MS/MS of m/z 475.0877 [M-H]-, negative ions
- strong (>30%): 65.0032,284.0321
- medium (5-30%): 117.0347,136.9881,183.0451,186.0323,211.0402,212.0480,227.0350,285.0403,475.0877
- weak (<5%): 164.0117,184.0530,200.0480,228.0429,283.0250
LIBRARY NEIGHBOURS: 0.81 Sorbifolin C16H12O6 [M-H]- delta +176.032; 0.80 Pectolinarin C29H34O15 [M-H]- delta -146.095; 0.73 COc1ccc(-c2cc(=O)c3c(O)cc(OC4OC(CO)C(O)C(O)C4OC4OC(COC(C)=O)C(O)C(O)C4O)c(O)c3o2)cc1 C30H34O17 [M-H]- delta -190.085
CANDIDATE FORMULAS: C20H22F2O9S (-0.6 ppm), C22H20O12 (-1.0 ppm), C29H17ClN2O3 (+4.6 ppm), C16H24ClF2N2O8P (+4.8 ppm); 235 CHNOPSFCl formulas within 5 ppm
FORMULA: C22H20O12
PRECURSOR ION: C22H19O12-
RDBE: 13
SMILES: COC(=O)C1OC(Oc2cc3oc(-c4ccc(O)cc4)cc(=O)c3c(O)c2O)C(O)C(O)C1O
NAME: Scutellarin methylester
INSTRUMENT: Orbitrap ID-X, MSn scans merged into one pseudo-MS2
COLLISION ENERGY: stepped or merged NCE 20/40/45/60
